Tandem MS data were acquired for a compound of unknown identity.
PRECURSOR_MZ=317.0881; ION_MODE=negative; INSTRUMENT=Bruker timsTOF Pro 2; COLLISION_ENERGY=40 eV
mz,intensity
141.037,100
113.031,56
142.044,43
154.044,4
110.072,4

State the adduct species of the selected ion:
[M-H]-
What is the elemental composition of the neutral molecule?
C15H15FN4OS
Translate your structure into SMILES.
CCCc1nnc(SCc2ncc(-c3ccc(F)cc3)o2)[nH]1
